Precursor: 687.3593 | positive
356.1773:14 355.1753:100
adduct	[2M+Na]+
formula	C17H24N4O3
instrument	Bruker timsTOF Pro 2
collision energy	20/40/60 eV combined
ccs	255.9
